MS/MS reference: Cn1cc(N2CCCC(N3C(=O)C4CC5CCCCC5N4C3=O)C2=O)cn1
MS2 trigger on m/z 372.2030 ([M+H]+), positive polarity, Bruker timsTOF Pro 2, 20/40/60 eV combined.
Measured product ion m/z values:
* 124.1118 -> 8
* 129.1025 -> 21
* 130.1013 -> 4
* 148.0886 -> 5
* 150.0893 -> 8
* 150.1032 -> 50
* 160.0865 -> 9
* 171.0771 -> 8
* 171.0821 -> 22
* 195.1218 -> 5
* 203.0900 -> 5
* 221.1051 -> 8
* 221.1106 -> 8
* 372.2024 -> 100
Collision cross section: 188.4
